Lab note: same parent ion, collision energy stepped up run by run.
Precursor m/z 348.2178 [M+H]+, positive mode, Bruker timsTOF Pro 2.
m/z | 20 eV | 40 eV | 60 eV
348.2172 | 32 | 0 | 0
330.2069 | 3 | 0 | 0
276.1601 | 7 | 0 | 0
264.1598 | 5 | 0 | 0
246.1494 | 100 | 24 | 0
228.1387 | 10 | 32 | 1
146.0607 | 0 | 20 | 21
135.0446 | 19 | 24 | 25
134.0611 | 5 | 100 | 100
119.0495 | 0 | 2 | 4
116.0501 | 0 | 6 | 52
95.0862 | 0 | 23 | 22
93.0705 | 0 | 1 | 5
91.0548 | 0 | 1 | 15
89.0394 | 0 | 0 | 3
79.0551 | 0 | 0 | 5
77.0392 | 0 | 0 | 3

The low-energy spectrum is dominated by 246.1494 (C15H20NO2+), the high-energy spectrum by 134.0611 (C8H8NO+).
Formula	C20H29NO4
Smiles	O=C(NCC1CCCC(O)C1)c1ccccc1COC1CCOCC1
Name	N-[(3-hydroxycyclohexyl)methyl]-2-[(oxan-4-yloxy)methyl]benzamide
